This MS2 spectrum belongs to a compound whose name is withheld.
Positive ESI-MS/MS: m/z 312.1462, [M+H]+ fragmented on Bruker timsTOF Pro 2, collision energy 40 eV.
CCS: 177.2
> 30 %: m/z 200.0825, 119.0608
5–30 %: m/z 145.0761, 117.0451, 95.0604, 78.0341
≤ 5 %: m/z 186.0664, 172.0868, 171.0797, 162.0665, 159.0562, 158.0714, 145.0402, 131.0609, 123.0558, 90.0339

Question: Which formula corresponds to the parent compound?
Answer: C16H17N5O2
Question: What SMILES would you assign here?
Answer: COC1CC(c2ncc[nH]2)N(C(=O)c2ccc(C#N)c(C)n2)C1
